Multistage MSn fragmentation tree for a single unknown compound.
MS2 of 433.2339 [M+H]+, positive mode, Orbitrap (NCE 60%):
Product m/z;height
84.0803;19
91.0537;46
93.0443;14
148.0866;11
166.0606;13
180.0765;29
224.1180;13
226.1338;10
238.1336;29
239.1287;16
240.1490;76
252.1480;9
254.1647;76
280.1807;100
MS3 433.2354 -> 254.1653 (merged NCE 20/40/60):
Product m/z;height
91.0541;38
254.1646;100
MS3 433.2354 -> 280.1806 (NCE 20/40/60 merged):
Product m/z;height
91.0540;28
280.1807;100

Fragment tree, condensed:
C24H29N6O2+ -(C8H9N3O2)-> C16H20N3+
C24H29N6O2+ -(C6H7N3O2)-> C18H22N3+
FORMULA	C24H28N6O2
SMILES	COC(=O)c1cnc(N2CCN(c3nnc(Cc4ccccc4)c(C)c3C)CC2C)cn1
